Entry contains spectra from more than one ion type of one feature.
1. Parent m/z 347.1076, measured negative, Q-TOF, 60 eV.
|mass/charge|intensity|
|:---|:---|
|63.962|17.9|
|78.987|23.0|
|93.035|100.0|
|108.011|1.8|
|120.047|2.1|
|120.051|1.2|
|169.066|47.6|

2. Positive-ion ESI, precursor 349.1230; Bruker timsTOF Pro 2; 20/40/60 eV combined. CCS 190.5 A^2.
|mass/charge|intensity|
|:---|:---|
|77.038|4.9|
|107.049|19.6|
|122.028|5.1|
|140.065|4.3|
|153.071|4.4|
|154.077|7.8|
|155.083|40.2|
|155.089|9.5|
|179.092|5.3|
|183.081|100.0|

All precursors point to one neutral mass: 348.1149 from 347.1076 as [M-H]-; 348.1157 from 349.1230 as [M+H]+.
Formula: C17H20N2O4S
Fragments: from the [M+H]+ precursor, 183.081 C13H11O+; 154.077 C12H10+; 122.028 C3H8NO2S+; 107.049 C7H7O+; 77.038 C6H5+
Smiles: C(C(=O)NCc1ccc(Oc2ccccc2)cc1)N(C)S(C)(=O)=O
Name: 2-(N-methylmethanesulfonamido)-N-[(4-phenoxyphenyl)methyl]acetamide
